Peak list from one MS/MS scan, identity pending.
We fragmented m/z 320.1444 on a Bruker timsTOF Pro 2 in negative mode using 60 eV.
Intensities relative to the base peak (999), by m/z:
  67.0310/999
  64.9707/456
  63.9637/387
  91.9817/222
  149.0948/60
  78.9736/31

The [M-H]- assignment implies a neutral mass of 320.1444 + 1.0073 = 321.1517 Da.
32 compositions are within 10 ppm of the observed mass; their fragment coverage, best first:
C13H24FN3O3S -1.8 ppm, 100%
C16H23N3O2S +1.8 ppm, 100%
C13H27N3O2S2 -8.7 ppm, 100%
C14H28NO3PS -3.3 ppm, 97%
C13H22ClF2N5 -4.7 ppm, 59%
Coverage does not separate C16H23N3O2S from C13H27N3O2S2; the formula is C16H23N3O2S (+1.8 ppm, RDBE 7).
Observed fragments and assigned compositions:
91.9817 CH2NO2S-, loss of C15H20N2
78.9736 HNO2S-, loss of C16H21N2
67.0310 C3H3N2-, loss of C13H19NO2S
64.9707 HO2S-, loss of C16H21N3
63.9637 O2S-, loss of C16H22N3
Interpreted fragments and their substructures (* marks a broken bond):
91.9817 *CNS(*)(=O)=O
78.9736 *NS(*)(=O)=O
67.0310 *n1ccnc1
Confirmed: Cc1cc(C)c(C)c(S(=O)(=O)NCCCn2ccnc2)c1C (C16H23N3O2S).
